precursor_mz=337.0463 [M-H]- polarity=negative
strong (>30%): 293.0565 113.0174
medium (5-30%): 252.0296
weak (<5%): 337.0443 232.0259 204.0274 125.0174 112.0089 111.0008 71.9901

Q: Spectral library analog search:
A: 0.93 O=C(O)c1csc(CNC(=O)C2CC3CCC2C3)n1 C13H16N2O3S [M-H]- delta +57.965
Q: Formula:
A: C15H12F2N2O3S
Q: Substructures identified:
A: carboxylic acid, amide, benzene ring, thiazole, aryl fluoride
Q: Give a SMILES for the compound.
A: O=C(O)c1csc(CNC(=O)C2CC2c2ccc(F)cc2F)n1
Q: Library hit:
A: 2-({[2-(2,4-difluorophenyl)cyclopropyl]formamido}methyl)-1,3-thiazole-4-carboxylic acid
Q: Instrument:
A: Bruker timsTOF Pro 2
Q: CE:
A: 20/40/60 eV combined
Q: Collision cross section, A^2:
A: 185.5
